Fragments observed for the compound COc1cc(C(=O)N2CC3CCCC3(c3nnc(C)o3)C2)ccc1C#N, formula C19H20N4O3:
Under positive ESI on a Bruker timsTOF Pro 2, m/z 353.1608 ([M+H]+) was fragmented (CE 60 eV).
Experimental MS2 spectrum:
│ m/z │ RA │
│ 117.021 │ 100 │
│ 77.039 │ 40 │
│ 160.040 │ 30 │
│ 132.045 │ 28 │
│ 102.034 │ 26 │
│ 104.050 │ 18 │
│ 160.052 │ 6 │
│ 130.040 │ 6 │
│ 89.026 │ 4 │
│ 105.034 │ 2 │
CCS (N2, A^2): 189.1
